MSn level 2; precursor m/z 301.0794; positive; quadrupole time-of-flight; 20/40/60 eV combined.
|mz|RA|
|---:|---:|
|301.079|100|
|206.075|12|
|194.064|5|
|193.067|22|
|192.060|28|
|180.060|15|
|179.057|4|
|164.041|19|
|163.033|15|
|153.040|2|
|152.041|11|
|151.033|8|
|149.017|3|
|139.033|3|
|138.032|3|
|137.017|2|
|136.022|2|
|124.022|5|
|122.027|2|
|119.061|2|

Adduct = [M+H]+
Candidate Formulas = C9H17ClN2O7 (-1.0 ppm), C10H15ClF6O (+1.9 ppm), C11H16N4O2S2 (+2.2 ppm), C10H20O6S2 (+6.6 ppm), C7H14ClFN6O4 (-9.3 ppm); 56 CHNOPSFCl formulas within 10 ppm
Formula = C11H16N4O2S2
Rdbe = 6
Smiles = Cc1nc(NCCNS(C)(=O)=O)c2c(C)csc2n1
